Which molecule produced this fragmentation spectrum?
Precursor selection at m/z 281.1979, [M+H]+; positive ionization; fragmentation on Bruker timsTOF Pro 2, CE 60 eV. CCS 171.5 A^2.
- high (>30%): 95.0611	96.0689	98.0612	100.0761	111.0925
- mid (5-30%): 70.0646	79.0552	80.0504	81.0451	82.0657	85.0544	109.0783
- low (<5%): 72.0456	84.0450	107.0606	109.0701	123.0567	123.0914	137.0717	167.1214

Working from [M+H]+: M = 281.1979 - 1.0073 = 280.1906 Da.
7 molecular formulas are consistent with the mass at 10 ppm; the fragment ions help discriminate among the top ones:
C11H25FN4O3 -1.6 ppm, 16%
C14H24N4O2 +2.5 ppm, 95%
C12H29N2O3P -3.4 ppm, 16%
C9H25ClN8 +5.5 ppm, 14%
C11H28N4O2S -9.5 ppm, 15%
On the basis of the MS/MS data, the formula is C14H24N4O2 (+2.5 ppm; 5 rings and double bonds).
Major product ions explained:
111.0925 C6H11N2+, loss of C8H14N2O2
100.0761 C5H10NO+, loss of C9H15N3O
98.0612 C5H8NO+, loss of C9H17N3O
96.0689 C5H8N2+, loss of C9H17N2O2
95.0611 C5H7N2+, loss of C9H18N2O2
85.0544 C4H7NO+, loss of C10H18N3O
82.0657 C5H8N+, loss of C9H17N3O2
81.0451 C4H5N2+, loss of C10H20N2O2
70.0646 C4H8N+, loss of C10H17N3O2
It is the C14H24N4O2 compound drawn as CC(C)c1nccn1CCC(=O)NCC1CNCCO1.
